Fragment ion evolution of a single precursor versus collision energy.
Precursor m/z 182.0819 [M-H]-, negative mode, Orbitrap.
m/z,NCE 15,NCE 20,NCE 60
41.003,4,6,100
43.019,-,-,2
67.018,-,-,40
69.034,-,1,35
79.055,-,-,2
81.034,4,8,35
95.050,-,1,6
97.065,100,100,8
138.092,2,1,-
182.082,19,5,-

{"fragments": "81.034 C5H5O-; 69.034 C4H5O-; 67.018 C4H3O-; 41.003 C2HO-", "formula": "C9H13NO3", "smiles": "CCC(C(=O)O)c1c(C)noc1C", "name": "2-(dimethyl-1,2-oxazol-4-yl)butanoic acid"}
